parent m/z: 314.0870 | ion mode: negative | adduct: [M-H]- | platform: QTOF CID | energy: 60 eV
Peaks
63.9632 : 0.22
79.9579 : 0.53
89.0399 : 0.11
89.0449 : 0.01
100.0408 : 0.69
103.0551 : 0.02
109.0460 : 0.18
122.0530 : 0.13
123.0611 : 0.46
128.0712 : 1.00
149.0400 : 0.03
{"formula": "C14H18FNO4S", "fragments": "128.0712 C6H10NO2-, 123.0611 C8H8F-, 100.0408 C4H6NO2-, 79.9579 O3S-, 63.9632 O2S-", "groups": "carboxylic acid, sulfonamide, benzene ring, aryl fluoride", "smiles": "C(C(=O)O)N(C1CCC1)S(=O)(=O)Cc1ccc(C)c(F)c1"}
